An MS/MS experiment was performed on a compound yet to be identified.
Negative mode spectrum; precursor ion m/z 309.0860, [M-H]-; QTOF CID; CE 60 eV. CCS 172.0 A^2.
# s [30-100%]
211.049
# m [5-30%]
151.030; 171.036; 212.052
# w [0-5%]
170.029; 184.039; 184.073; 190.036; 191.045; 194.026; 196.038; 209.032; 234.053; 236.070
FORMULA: C15H13F3N2O2
SMILES: O=C(O)C1CCN(c2ccnc3cc(C(F)(F)F)ccc23)C1
